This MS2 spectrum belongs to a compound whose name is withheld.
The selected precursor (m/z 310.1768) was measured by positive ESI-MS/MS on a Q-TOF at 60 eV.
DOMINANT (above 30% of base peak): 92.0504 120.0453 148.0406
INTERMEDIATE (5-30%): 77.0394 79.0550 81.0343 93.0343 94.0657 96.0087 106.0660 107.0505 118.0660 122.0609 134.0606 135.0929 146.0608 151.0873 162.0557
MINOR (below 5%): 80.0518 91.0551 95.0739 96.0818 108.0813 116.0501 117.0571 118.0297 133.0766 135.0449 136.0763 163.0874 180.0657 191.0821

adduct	[M+H]+
neutral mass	309.1689
fragments	148.0406 C8H6NO2+; 120.0453 C7H6NO+; 92.0504 C6H6N+
formula	C15H23N3O4
smiles	CCCNC(=O)CN1CCC(c2ocnc2C(=O)OC)CC1
